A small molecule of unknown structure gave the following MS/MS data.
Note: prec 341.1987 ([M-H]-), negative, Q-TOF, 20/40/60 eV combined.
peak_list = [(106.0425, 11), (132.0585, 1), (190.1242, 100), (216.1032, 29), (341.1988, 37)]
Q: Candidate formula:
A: C19H26N4O2
Q: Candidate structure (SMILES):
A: Cc1nn(C)c(C)c1NC(=O)N1CCCCC1Cc1ccc(O)cc1
Q: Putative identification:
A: 2-[(4-hydroxyphenyl)methyl]-N-(1,3,5-trimethyl-1H-pyrazol-4-yl)piperidine-1-carboxamide
